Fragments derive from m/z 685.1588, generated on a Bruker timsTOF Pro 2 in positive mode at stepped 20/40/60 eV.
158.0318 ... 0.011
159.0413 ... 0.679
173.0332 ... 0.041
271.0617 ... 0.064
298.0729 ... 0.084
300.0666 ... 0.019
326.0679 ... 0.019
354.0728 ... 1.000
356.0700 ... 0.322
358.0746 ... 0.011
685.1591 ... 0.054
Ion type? [2M+Na]+. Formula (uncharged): C15H14ClN5O2. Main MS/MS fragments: 354.0728 C15H14ClN5NaO2+. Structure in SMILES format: Cc1cn2nnc(C(=O)NCCc3ccccc3Cl)c2c(=O)[nH]1.
